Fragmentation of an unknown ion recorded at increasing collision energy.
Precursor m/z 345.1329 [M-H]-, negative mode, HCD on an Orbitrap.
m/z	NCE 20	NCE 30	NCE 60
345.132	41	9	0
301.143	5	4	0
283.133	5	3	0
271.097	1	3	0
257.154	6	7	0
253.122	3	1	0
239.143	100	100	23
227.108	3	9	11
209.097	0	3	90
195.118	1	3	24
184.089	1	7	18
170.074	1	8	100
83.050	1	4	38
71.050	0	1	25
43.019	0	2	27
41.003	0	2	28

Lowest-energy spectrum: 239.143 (C17H19O-) on top. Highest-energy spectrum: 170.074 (C12H10O-) on top.
Assigned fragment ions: 239.143 C17H19O-, 227.108 C15H15O2-, 209.097 C15H13O-, 195.118 C15H15-, 184.089 C13H12O-, 170.074 C12H10O-, 83.050 C5H7O-, 71.050 C4H7O-. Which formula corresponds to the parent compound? C19H22O6. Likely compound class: Prenol lipids / Diterpenoids. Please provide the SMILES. C=C1CC23CC1C(O)CC2C12C=CC(O)C(C)(C(=O)O1)C2C3C(=O)O. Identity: Gibberellin A30. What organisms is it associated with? Prunus persica, Prunus cerasus, among others.
